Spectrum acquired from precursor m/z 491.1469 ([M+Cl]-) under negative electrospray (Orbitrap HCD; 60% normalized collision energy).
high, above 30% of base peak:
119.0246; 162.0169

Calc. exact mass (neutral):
456.1773
Which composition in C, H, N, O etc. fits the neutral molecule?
C24H23F3N4O2
Top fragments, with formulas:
162.0169 C6H3F3NO-; 119.0246 C6H3N2O-
What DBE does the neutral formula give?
14
Classification:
Piperidines / Benzylpiperidines
Which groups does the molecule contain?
urea, benzene ring, pyridine, piperidine, trifluoromethyl
Structure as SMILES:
O=C(Nc1cccnc1)N1CCC(Cc2cccc(Oc3ccc(C(F)(F)F)cn3)c2)CC1
What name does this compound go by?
1-Piperidinecarboxamide, N-3-pyridinyl-4-[3-[5-(trifluoromethyl)-2-pyridinyl]oxy]phenyl]methyl]-
